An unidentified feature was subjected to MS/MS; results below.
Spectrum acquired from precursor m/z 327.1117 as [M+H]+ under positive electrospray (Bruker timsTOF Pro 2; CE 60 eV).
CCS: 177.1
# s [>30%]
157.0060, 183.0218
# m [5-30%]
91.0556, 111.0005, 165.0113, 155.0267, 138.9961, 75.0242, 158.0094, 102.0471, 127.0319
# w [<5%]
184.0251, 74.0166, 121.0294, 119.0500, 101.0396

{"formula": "C15H19ClN2O4", "smiles": "C(N)(=O)C1(O)CCCN(Cc2cc(Cl)c3c(c2)OCCO3)C1"}
